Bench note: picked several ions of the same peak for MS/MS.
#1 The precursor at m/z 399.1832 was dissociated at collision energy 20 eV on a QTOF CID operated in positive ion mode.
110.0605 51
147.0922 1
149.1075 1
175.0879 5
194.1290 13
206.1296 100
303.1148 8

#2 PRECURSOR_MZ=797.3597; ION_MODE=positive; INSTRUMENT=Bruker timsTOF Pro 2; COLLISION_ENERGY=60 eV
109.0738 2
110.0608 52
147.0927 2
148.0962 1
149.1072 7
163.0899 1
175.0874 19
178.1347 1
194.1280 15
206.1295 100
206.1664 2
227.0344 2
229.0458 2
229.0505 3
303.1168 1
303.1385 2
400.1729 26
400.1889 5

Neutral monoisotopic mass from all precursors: 398.1759 from 399.1832 as [M+H]+, 398.1762 from 797.3597 as [2M+H]+.
Question: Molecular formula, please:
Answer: C21H23FN4O3
Question: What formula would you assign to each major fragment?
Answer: from the [M+H]+ precursor, 303.1148 C16H16FN2O3+, 194.1290 C10H16N3O+, 110.0605 C6H8NO+
Question: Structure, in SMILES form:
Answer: Cc1ccc(F)c2oc(C(=O)NCC3CC(=O)N(C)C3c3cnn(C)c3C)cc12
